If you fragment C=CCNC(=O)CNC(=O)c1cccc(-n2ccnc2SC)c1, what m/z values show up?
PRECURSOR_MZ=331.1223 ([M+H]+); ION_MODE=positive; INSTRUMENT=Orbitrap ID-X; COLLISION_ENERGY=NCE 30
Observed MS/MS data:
m/z (Th): 217.043, 246.069, 274.064, 331.122
rel. int.: 38, 100, 8, 28
